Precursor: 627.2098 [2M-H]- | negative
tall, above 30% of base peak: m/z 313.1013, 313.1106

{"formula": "C14H16F2N2O4", "instrument": "Bruker timsTOF Pro 2", "collision_energy": "20 eV", "ccs": "231.9"}
